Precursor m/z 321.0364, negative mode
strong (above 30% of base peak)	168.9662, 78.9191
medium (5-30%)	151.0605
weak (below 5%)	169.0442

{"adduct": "[M-H]-", "formula": "C13H15BrN4O", "fragments": "168.9662 C7H6Br-; 78.9191 Br-", "smiles": "Cc1nnc(CNC(=O)Cc2cccc(Br)c2)n1C", "instrument": "Bruker timsTOF Pro 2", "collision_energy": "20 eV", "ccs": "168.5"}
